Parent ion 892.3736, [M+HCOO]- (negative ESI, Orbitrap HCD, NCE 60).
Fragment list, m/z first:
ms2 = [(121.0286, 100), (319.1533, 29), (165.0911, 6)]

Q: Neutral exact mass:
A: 847.3779
Q: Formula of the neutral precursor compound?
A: C46H57NO14
Q: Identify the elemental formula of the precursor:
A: C47H58NO16-
Q: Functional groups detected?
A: ester, amide, ketone, alcohol, benzene ring
Q: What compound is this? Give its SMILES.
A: CCCCCC(=O)NC(c1ccccc1)C(O)C(=O)OC1CC2(O)C(OC(=O)c3ccccc3)C3C4(OC(C)=O)COC4CC(O)C3(C)C(=O)C(OC(C)=O)C(=C1C)C2(C)C
Q: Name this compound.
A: Taxol C
